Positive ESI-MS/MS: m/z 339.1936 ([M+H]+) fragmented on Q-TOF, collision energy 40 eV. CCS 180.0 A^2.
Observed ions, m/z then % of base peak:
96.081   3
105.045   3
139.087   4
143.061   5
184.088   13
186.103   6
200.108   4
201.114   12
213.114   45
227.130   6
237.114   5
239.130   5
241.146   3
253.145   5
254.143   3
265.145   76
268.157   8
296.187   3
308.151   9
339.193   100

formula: C18H22N6O
smiles: Cc1nc(-c2ccncc2)nc(N2CCC3C(C2)NC(=O)N3C)c1C
